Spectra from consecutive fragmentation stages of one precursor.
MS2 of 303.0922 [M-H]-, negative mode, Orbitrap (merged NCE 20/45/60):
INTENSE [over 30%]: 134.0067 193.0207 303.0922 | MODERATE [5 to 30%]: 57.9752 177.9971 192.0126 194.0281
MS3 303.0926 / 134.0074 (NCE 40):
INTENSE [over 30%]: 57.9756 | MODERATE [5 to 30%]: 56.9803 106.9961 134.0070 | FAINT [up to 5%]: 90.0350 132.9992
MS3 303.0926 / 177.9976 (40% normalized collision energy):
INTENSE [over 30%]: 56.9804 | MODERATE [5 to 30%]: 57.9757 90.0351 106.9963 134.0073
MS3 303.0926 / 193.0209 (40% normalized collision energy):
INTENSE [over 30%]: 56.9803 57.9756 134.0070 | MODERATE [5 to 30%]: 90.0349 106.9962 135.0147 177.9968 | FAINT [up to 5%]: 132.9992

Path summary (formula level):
C14H15N4O2S-, minus C7H11N3O2 gives C7H4NS-
C14H15N4O2S-, minus C6H11N3 gives C8H4NO2S-
C14H15N4O2S-, minus C5H8N3 gives C9H7NO2S-
Formula: C14H16N4O2S
Smiles: COC(=O)c1cc2cc(CNCCn3ccnc3)sc2[nH]1
